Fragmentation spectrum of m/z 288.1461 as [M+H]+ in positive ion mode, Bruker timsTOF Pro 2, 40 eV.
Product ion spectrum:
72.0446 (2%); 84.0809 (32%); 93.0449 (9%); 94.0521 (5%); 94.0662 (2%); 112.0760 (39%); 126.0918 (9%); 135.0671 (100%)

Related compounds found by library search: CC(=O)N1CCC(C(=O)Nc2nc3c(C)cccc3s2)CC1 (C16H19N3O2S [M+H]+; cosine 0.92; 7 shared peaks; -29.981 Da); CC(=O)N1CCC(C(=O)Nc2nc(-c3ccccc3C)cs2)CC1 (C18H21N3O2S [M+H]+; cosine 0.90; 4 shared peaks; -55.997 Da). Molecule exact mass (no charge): 287.1382. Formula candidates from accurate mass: C14H17N5O2 (+2.1 ppm), C11H23F2NO3S (+7.5 ppm), C10H23ClFN3O3 (-8.3 ppm); 19 CHNOPSFCl formulas within 10 ppm. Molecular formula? C14H17N5O2. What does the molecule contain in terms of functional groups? amide, pyridine, piperidine. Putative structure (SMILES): C1CN(C(C)=O)CCC1C(=O)Nc1nnc2ccccn12.
